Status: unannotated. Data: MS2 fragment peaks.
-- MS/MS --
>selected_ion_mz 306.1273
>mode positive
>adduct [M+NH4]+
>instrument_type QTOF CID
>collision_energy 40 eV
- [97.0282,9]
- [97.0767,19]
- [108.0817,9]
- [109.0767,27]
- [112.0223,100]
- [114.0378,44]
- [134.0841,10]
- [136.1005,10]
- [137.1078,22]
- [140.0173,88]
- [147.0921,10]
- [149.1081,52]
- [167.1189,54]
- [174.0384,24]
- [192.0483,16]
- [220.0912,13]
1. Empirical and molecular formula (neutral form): C15H16N2O2S
2. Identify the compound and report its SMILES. Cc1cc(O)ccc1NC(=O)CCSc1ccccn1
3. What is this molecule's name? N-(4-hydroxy-2-methylphenyl)-3-(pyridin-2-ylsulfanyl)propanamide
